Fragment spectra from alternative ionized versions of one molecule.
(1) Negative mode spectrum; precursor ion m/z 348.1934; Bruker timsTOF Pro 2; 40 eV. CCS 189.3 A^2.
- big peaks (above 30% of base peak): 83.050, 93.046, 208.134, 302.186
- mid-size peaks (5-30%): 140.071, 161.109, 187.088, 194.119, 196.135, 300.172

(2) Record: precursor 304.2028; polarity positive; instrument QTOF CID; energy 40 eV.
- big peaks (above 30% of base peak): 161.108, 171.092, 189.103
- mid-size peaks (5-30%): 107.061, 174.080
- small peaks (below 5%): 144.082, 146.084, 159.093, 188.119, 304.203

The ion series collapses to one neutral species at 303.1952 from 348.1934 as [M+HCOO]-, 303.1955 from 304.2028 as [M+H]+.
What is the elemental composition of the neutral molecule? C17H25N3O2. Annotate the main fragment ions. from the [M+H]+ precursor, 189.103 C11H13N2O+, 174.080 C10H10N2O+, 171.092 C11H11N2+, 161.108 C10H13N2+, 107.061 C6H7N2+. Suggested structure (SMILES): CC1CN(c2ccccn2)CC1C(=O)NCC1(CO)CCC1.
